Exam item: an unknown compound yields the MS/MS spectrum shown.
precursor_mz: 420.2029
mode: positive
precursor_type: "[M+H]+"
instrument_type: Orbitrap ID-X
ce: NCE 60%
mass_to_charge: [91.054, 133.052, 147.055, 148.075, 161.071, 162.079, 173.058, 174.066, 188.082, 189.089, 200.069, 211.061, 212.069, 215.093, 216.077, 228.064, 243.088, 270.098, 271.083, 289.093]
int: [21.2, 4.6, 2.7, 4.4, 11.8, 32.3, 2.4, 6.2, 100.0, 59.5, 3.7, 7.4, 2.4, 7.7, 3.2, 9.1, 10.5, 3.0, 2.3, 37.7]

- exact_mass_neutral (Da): 419.1957
- Ion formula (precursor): C23H26N5O3+
- Top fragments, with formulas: 243.088 C12H11N4O2+; 215.093 C11H11N4O+; 211.061 C11H7N4O+; 148.075 C9H10NO+; 91.054 C7H7+
- Looking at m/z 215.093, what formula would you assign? C11H11N4O+
- Mass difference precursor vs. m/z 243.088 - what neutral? C11H15NO
- Key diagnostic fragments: 91.054 = benzyl/tropylium
- Give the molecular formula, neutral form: C23H25N5O3
- Calculate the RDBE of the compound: 14
- Detected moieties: amide; methoxy; aniline nitrogen; benzene ring
- Structure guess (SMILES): COc1ccc(N2CCn3c2nnc(C(=O)NC(C)CCc2ccccc2)c3=O)cc1
